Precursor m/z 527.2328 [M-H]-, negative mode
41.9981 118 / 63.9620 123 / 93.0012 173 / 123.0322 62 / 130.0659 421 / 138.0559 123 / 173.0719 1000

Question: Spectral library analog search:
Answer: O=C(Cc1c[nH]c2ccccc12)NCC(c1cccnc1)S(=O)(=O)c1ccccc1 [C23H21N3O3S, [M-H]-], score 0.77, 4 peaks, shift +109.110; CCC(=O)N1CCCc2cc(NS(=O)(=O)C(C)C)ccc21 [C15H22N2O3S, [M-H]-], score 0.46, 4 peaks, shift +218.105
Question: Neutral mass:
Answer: 528.2406
Question: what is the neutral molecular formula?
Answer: C27H36N4O5S
Question: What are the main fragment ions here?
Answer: 173.0719 C10H9N2O-; 130.0659 C9H8N-; 93.0012 C2H5O2S-
Question: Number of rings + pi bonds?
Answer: 12
Question: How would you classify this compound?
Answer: Indoles and derivatives / Indolecarboxylic acids and derivatives
Question: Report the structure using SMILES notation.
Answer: CCS(=O)(=O)N1CCC(C(C)n2c(C)c(C(=O)NCc3c(OC)cc(C)[nH]c3=O)c3ccccc32)CC1
Question: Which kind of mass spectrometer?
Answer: Orbitrap ID-X
Question: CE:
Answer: 60% (normalized)
